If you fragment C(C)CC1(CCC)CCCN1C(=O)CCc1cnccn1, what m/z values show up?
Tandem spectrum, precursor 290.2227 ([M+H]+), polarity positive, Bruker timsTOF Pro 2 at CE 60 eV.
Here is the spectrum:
107.0613:999[C6H7N2+] 79.0295:188[C4H3N2+] 135.0560:90[C7H7N2O+] 80.0499:90[C5H6N+] 106.0533:45[C6H6N2+]
CCS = 172.3
